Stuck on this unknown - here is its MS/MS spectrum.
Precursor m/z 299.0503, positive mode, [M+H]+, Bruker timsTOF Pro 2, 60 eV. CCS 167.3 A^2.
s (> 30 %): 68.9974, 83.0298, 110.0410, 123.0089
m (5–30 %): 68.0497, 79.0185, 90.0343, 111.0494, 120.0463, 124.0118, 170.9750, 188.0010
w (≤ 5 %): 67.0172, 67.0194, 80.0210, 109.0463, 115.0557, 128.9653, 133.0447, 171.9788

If [M+H]+ is correct, the neutral compound is 299.0503 - 1.0073 = 298.0430 Da.
Mass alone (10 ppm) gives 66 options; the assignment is C12H11FN2O4S, error +2.2 ppm, RDBE 8.
Subformula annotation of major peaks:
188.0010 C6H6NO4S+, loss of C6H6FN
170.9750 C6H3O4S+, loss of C6H9FN2
110.0410 C6H5FN+, loss of C6H7NO4S
90.0343 C6H4N+, loss of C6H8FNO4S
Which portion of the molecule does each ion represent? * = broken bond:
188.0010 *C(=O)c1cc(S(N)(=O)=O)c(C)o1
170.9750 *C(=O)c1cc(S(*)(=O)=O)c(C)o1
110.0410 *Nc1ccccc1F
90.0343 *Nc1ccccc1*
Output: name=N-(2-fluorophenyl)-5-methyl-4-sulfamoylfuran-2-carboxamide; formula=C12H11FN2O4S; smiles=Cc1oc(C(=O)Nc2ccccc2F)cc1S(N)(=O)=O
Other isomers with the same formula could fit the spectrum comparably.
